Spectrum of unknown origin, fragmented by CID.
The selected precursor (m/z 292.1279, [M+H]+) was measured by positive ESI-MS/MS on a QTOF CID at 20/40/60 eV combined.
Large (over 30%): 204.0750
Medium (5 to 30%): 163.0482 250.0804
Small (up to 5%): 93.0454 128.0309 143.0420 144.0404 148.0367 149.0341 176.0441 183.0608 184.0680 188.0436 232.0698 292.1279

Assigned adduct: [M+H]+. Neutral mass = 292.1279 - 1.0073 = 291.1206 Da.
Formula: C12H16F3N3O2, +4.0 ppm, RDBE 5 (one of 23 candidates at 10 ppm).
Proposed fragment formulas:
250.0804 C9H11F3N3O2+, loss of propene (C3H6)
204.0750 C8H9F3N3+, loss of C4H8O2
188.0436 C7H5F3N3+, loss of C5H12O2
143.0420 C6H5F2N2+, loss of C6H12FNO2
Fragment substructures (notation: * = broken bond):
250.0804 *OC(=O)C(C)N(C)c1nccc(C(F)(F)F)n1
204.0750 *C(C)N(C)c1nccc(C(F)(F)F)n1
Correct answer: CC(C)OC(=O)C(C)N(C)c1nccc(C(F)(F)F)n1 with formula C12H16F3N3O2
